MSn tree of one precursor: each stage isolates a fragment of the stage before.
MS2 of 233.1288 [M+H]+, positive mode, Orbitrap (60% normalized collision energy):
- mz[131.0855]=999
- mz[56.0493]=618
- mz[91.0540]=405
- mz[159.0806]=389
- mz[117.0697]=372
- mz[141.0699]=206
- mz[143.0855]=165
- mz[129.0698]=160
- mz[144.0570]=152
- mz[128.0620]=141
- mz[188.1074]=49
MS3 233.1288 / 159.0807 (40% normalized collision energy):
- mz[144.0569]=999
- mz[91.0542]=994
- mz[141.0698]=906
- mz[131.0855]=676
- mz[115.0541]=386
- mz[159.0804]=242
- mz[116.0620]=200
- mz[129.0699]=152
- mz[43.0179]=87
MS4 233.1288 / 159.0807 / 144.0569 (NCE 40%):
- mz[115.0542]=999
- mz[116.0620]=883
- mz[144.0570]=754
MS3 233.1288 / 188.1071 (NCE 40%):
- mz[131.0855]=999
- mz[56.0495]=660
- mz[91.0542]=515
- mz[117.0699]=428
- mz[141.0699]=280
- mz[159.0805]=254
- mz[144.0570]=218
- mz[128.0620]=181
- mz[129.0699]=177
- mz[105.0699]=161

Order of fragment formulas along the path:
C13H17N2O2+, minus C2H6N2O gives C11H11O+, minus CH3 gives C10H8O+
C13H17N2O2+, minus CH3NO gives C12H14NO+
FORMULA	C13H16N2O2
SMILES	CC1C(c2ccccc2)CC(=O)N1CC(N)=O
NAME	E1R
